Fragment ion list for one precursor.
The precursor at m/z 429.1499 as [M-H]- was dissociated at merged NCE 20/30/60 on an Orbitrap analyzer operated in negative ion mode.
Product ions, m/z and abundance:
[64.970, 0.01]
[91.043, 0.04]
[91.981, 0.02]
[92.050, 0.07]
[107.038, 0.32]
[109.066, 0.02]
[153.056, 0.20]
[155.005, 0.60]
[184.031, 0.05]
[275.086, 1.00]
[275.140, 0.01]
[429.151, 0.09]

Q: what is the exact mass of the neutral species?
430.1562
Deduce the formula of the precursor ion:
C22H25N2O5S-
Interpret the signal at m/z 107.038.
C6H5NO-
Deduce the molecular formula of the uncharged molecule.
C22H26N2O5S
Compound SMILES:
CN(Cc1ccccc1)S(=O)(=O)c1ccc(NC(=O)C2CCCCC2C(=O)O)cc1
Name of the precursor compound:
2-[(4-{[benzyl(methyl)amino]sulfonyl}anilino)carbonyl]cyclohexanecarboxylic acid
